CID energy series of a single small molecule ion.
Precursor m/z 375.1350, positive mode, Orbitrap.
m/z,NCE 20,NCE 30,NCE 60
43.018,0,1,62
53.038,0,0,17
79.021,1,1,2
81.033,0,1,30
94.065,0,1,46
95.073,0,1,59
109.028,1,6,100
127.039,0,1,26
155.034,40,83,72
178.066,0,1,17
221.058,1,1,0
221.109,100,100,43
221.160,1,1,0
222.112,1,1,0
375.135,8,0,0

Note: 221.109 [C12H14FN2O+] is the top peak at low CE, replaced by 109.028 [C6H5O2+] once the energy is high.
1. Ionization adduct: [M+H]+
2. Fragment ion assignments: 221.109 C12H14FN2O+; 178.066 C10H9FNO+; 155.034 C7H7O4+; 127.039 C6H7O3+; 109.028 C6H5O2+; 95.073 C6H9N+; 94.065 C6H8N+; 81.033 C5H5O+
3. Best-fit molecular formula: C19H19FN2O5
4. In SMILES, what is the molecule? O=c1cc(CO)oc(CN2CCC(c3noc4cc(F)ccc34)CC2)c1O
